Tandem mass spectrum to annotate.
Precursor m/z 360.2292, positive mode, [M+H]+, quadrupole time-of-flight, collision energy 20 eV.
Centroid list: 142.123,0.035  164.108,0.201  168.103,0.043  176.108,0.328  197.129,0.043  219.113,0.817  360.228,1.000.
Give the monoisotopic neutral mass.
359.2209
What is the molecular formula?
C20H29N3O3
Unsaturation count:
8
Give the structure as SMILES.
CC1(C2CC2)CN(C(=O)NCc2ccccc2N2CCOCC2)CCO1
